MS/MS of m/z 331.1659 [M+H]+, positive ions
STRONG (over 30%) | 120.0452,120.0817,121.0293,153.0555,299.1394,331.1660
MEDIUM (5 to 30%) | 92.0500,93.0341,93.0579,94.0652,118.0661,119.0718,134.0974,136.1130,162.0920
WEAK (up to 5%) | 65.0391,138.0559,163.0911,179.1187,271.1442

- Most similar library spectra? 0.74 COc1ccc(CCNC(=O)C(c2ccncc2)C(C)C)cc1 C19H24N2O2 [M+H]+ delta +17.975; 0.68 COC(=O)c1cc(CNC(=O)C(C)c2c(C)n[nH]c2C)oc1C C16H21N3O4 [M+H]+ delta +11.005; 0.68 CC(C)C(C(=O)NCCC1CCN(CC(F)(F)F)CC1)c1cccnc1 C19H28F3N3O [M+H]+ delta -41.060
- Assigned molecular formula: C18H22N2O4
- Determine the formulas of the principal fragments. 153.0555 C8H9O3+; 121.0293 C7H5O2+; 120.0452 C7H6NO+
- SMILES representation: COC(=O)c1cc(CNC(=O)C(c2ccncc2)C(C)C)oc1C
- Instrument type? Bruker timsTOF Pro 2
- Energy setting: 20/40/60 eV combined
- CCS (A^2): 176.8
